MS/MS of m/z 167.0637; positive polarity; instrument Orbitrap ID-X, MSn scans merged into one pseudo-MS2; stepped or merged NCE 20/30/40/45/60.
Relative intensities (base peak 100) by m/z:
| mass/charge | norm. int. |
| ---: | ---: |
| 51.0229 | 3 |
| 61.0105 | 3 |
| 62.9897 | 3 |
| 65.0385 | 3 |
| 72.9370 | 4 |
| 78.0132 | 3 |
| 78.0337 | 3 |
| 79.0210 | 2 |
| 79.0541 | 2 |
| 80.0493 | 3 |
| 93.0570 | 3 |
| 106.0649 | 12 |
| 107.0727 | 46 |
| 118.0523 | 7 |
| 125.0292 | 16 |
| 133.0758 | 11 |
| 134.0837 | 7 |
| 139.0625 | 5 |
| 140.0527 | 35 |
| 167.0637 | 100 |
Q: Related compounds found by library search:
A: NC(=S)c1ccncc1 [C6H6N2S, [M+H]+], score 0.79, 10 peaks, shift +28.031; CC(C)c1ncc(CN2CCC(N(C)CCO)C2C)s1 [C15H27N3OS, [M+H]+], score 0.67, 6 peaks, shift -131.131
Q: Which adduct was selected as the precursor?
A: [M+H]+
Q: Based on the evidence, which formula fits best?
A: C8H10N2S
Q: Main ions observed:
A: 134.0837 C8H10N2+, 133.0758 C8H9N2+, 118.0523 C7H6N2+, 107.0727 C7H9N+, 106.0649 C7H8N+, 78.0337 C5H4N+
Q: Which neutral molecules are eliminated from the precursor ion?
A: H2S (hydrogen sulfide) to 133.0758
Q: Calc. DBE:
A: 5
Q: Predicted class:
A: Pyridines and derivatives
Q: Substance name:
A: ethionamide
Q: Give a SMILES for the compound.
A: CCc1cc(C(=N)S)ccn1
